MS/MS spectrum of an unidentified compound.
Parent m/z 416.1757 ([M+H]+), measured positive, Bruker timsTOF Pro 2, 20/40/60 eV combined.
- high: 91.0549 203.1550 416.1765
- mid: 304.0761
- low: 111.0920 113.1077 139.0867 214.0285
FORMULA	C20H25N5O3S
SMILES	CNS(=O)(=O)c1ccc(NC(=O)N2CC3CN(Cc4ccccc4)CC3C2)nc1
